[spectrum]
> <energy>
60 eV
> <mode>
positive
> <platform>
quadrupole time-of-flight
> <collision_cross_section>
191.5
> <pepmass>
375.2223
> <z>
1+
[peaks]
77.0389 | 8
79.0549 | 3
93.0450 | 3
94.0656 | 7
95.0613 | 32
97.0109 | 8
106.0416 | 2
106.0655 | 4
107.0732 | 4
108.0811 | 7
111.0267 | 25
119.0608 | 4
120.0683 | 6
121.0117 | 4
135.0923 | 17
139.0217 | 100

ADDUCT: [M+H]+
PRECURSOR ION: C20H31N4OS+
FORMULA: C20H30N4OS
SMILES: CCc1ccsc1C(=O)N(C)CC1CCCN(CC)C1c1cnn(C)c1
